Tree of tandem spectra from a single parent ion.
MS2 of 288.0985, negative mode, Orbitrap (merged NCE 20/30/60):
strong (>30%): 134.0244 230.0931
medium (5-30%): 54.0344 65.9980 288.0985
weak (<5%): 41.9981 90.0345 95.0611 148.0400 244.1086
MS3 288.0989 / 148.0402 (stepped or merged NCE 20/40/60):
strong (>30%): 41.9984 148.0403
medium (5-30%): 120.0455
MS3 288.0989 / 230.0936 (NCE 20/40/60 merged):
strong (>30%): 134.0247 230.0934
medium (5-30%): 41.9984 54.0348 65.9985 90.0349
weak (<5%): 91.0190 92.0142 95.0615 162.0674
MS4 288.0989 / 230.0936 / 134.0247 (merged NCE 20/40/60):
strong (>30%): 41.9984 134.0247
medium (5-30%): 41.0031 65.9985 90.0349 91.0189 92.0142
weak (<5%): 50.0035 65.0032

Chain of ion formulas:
C14H14N3O4-, minus C6H8N2O2 gives C8H6NO2-
C14H14N3O4-, minus C2H2O2 gives C12H12N3O2-, minus C5H8N2 gives C7H4NO2-
What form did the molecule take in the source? [M-H]-. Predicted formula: C14H15N3O4. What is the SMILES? Cc1cc(C(=O)Nc2cccc(OCC(=O)O)c2)n(C)n1. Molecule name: 2-[3-(1,3-dimethyl-1H-pyrazole-5-amido)phenoxy]acetic acid.
